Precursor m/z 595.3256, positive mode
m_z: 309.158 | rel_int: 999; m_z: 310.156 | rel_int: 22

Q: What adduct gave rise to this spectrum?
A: [2M+Na]+
Q: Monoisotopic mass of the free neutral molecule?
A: 286.1681
Q: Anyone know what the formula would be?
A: C17H22N2O2
Q: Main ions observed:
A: 309.158 C17H22N2NaO2+
Q: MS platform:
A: Bruker timsTOF Pro 2
Q: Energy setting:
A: 20 eV
Q: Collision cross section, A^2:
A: 247.6
